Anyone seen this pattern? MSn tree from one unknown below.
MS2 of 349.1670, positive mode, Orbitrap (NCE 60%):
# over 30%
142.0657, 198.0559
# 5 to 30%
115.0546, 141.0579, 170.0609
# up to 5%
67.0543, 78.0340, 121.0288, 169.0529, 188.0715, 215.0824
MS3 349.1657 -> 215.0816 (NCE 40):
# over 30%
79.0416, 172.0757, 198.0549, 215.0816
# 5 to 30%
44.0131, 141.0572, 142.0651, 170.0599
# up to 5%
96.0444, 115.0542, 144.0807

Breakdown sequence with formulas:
C20H21N4O2+ -(C8H10N2)-> C12H11N2O2+
State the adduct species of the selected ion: [M+H]+
What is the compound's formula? C20H20N4O2
Give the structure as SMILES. c1(Oc2ccc(C(=O)NC3CC(Cn4cccn4)C3)cc2)cccnc1
